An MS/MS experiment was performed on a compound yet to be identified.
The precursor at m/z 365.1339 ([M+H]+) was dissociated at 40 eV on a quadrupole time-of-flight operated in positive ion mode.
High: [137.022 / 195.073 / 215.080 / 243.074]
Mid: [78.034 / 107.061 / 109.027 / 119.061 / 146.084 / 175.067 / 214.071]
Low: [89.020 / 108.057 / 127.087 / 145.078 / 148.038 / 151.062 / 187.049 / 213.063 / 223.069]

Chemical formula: C16H15F3N6O
Deduced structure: c1cccnc1N1CCC(c2nc(-c3cnn(C)c3)no2)(C(F)(F)F)C1
